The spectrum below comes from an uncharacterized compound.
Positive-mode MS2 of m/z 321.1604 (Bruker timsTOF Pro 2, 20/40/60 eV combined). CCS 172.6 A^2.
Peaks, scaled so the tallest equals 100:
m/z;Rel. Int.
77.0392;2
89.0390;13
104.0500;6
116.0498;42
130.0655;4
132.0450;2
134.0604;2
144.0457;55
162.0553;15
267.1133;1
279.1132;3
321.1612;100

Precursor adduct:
[M+H]+
neutral_monoisotopic_mass:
320.1525
Assign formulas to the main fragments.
162.0553 C9H8NO2+; 144.0457 C9H6NO+; 116.0498 C8H6N+; 104.0500 C7H6N+; 89.0390 C7H5+
Best-fit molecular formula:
C20H20N2O2
What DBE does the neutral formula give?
12
Does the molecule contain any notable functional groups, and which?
amide; methoxy; nitrile; benzene ring
Output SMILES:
COc1cccc2c1CCCCN2C(=O)c1cccc(CC#N)c1
